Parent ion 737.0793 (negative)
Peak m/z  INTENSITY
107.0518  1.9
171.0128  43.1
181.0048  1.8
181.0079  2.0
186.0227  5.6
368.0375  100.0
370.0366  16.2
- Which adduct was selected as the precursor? [2M-H]-
- What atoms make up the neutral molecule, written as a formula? C16H16ClNO5S
- Any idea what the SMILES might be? COc1ccc(S(=O)(=O)NC(Cc2ccc(Cl)cc2)C(=O)O)cc1
- Which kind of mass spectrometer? Bruker timsTOF Pro 2
- Energy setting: stepped 20/40/60 eV
- Collision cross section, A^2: 248.8
